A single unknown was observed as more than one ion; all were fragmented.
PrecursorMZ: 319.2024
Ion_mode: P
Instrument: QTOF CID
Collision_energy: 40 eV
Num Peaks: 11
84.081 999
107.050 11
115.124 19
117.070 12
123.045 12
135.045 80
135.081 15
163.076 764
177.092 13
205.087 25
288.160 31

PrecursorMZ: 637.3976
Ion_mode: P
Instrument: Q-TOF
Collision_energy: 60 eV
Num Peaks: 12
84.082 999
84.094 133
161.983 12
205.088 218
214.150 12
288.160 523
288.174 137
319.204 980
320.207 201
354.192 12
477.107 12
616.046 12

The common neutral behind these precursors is 318.1951 from 319.2024 as [M+H]+, 318.1952 from 637.3976 as [2M+H]+.
{"formula": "C18H26N2O3", "fragments": "from the [M+H]+ precursor, 288.160 C17H22NO3+; 163.076 C10H11O2+; 135.045 C8H7O2+; 84.081 C5H10N+", "smiles": "CNC1CCCN(C(=O)CCc2ccc3c(c2)OCCCO3)C1"}
